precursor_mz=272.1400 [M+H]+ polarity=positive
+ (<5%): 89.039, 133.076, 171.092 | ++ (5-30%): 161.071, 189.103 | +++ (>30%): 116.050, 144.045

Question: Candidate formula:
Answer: C15H17N3O2
Question: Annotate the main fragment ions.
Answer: 189.103 C11H13N2O+, 161.071 C9H9N2O+, 144.045 C9H6NO+, 116.050 C8H6N+
Question: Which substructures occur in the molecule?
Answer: amide; benzene ring; indole; pyrrolidine
Question: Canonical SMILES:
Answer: CC1CN(C(=O)c2ccc3cc[nH]c3c2)CC1C(N)=O
Question: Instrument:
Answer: Bruker timsTOF Pro 2
Question: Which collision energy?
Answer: 40 eV
Question: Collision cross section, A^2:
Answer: 162.9
